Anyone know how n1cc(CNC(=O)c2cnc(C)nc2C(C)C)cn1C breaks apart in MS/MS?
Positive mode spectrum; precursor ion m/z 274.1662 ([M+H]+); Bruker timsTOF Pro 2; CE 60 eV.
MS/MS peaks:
m/z: 67.0549 | intensity: 4 / m/z: 77.0391 | intensity: 3 / m/z: 80.0505 | intensity: 5 | label: C5H6N+ / m/z: 81.0584 | intensity: 4 / m/z: 94.0657 | intensity: 6 / m/z: 95.0609 | intensity: 100 | label: C5H7N2+ / m/z: 121.0764 | intensity: 4 | label: C7H9N2+ / m/z: 133.0769 | intensity: 4 | label: C8H9N2+
